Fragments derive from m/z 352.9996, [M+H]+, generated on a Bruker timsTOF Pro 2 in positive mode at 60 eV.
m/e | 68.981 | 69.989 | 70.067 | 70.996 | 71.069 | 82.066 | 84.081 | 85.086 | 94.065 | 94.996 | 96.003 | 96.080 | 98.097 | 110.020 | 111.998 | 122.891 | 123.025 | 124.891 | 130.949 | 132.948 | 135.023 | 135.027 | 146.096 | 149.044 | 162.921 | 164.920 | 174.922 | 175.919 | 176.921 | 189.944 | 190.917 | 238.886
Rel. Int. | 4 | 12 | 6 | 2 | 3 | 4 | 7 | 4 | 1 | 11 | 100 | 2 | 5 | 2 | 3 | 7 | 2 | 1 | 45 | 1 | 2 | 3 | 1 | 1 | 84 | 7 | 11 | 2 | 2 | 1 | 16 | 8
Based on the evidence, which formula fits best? C11H17BrN2O2S2
Which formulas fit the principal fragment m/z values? 238.886 C5H4BrO2S2+; 174.922 C5H4BrS+; 162.921 C4H4BrS+; 96.003 C5H4S+; 94.996 C5H3S+
Which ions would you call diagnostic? 70.067 = pyrrolinium (proline/pyrrolidine immonium)
2D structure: CNCC1CCCN1S(=O)(=O)c1cc(C)c(Br)s1
